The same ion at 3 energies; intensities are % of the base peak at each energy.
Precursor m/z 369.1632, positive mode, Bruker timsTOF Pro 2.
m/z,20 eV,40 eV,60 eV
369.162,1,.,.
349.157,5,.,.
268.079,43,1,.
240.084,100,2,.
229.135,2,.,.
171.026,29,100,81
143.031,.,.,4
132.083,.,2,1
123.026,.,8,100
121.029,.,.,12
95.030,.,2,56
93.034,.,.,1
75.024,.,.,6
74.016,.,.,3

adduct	[M+H]+
fragments	268.079 C13H12F2NO3+, 240.084 C12H12F2NO2+, 171.026 C8H5F2O2+
formula	C18H22F2N2O4
smiles	COC1(C)CN(C(=O)C2CCCN2C(=O)c2ccccc2OC(F)F)C1
